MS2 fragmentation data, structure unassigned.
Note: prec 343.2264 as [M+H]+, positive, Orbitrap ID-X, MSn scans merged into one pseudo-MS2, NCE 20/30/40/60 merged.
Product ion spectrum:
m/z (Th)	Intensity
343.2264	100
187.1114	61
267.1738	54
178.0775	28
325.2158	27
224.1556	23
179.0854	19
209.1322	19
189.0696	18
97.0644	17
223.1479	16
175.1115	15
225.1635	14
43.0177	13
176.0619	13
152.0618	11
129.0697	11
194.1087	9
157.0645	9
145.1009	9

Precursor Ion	C22H31O3+
Formula	C22H30O3
Class	Pregnane steroids
Name	megestrol
Smiles	CC(=O)C1(O)CCC2C3C=C(C)C4=CC(=O)CCC4(C)C3CCC21C
